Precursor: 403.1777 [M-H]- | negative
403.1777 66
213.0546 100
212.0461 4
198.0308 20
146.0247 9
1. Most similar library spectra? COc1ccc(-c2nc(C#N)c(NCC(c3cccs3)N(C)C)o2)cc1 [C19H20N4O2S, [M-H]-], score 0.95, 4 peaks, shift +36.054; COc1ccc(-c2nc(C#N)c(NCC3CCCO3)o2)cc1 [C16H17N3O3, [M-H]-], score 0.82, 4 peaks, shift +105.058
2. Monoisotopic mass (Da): 404.1848
3. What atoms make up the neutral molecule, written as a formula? C23H24N4O3
4. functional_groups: methoxy; tertiary amine; nitrile; benzene ring; morpholine
5. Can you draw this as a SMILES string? COc1ccc(-c2nc(C#N)c(NCC(c3ccccc3)N3CCOCC3)o2)cc1
6. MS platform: Bruker timsTOF Pro 2
7. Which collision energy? 20/40/60 eV combined
8. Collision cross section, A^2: 208.9
